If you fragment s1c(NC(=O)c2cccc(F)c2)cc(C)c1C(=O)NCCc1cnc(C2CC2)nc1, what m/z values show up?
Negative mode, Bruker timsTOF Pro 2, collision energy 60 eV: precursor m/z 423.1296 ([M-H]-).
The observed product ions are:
111.014 (100)
234.039 (65)
95.030 (24)
138.002 (15)
110.006 (10)
70.996 (10)
232.024 (9)
277.045 (7)
Collision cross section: 214.9
